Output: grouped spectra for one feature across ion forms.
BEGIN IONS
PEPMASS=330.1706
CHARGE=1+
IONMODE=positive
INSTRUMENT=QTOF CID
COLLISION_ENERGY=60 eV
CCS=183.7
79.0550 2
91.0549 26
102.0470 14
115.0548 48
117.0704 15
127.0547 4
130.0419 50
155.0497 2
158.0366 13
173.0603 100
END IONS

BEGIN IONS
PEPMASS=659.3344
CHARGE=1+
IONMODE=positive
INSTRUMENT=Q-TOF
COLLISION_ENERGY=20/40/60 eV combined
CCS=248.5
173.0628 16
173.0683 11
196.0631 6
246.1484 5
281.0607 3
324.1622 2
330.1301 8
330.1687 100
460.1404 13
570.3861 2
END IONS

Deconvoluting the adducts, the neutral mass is 329.1633 from 330.1706 as [M+H]+; 329.1636 from 659.3344 as [2M+H]+.
Best-fit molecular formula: C19H23NO4
What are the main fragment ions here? from the [2M+H]+ precursor, 330.1687 C19H24NO4+, 246.1484 C15H20NO2+
Write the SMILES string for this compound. CCc1ccc2occ(C(=O)N3CCC(CC(=O)OC)CC3)c2c1
